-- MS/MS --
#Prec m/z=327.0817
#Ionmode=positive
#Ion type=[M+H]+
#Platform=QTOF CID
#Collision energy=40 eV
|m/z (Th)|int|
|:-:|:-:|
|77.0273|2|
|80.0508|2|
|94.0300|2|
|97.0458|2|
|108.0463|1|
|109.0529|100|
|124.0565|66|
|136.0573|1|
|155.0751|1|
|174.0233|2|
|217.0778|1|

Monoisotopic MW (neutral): 326.0737
Which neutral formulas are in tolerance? C14H15FN2O4S (+2.4 ppm), C12H17F3N2OS2 (+3.0 ppm), C17H11F5O (+4.3 ppm); 87 CHNOPSFCl formulas within 10 ppm
Proposed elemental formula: C14H15FN2O4S
Which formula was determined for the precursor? C14H16FN2O4S+
Fragment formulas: 124.0565 C7H7FN+
Resolved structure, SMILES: c1cc(OC)ncc1S(=O)(=O)N(CCO)c1cccc(F)c1
